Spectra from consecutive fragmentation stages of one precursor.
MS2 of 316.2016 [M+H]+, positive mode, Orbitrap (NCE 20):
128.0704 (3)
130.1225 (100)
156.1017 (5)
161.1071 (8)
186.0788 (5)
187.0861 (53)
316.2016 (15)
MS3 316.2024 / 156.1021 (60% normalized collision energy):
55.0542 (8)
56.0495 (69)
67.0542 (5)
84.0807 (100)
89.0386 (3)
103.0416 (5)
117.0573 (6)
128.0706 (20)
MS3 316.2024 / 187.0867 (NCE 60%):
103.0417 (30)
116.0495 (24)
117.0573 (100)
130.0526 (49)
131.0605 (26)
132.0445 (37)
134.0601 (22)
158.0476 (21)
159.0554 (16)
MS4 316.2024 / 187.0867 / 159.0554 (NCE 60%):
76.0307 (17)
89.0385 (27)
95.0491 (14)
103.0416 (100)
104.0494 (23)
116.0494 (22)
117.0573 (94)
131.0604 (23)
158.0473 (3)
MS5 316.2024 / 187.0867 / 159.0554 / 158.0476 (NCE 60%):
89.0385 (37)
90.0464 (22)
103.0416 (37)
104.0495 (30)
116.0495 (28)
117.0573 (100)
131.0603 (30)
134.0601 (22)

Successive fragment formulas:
C18H26N3O2+, minus C10H12N2 gives C8H14NO2+
C18H26N3O2+, minus C7H15NO gives C11H11N2O+, minus C2H4 gives C9H7N2O+, minus H gives C9H6N2O+
{"formula": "C18H25N3O2", "smiles": "C1CCN(C(=O)Nc2cn(CC)c3ccccc23)C(CCO)C1"}
